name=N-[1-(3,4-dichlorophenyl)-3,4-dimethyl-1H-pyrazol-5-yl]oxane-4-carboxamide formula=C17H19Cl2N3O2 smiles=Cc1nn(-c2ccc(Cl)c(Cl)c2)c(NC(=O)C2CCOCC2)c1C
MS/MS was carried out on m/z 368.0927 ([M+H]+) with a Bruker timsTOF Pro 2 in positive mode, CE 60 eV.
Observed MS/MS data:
peak_mz | 144.9612 | 145.0780 | 153.0349 | 159.9720 | 163.0188 | 164.0264 | 165.0220 | 170.9770 | 179.0383 | 180.0453 | 185.9881 | 188.0038 | 197.9878 | 199.9903 | 200.9982 | 256.0409
Int. | 144 | 247 | 137 | 137 | 93 | 102 | 96 | 92 | 1000 | 763 | 173 | 277 | 542 | 307 | 206 | 385
CCS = 185.8
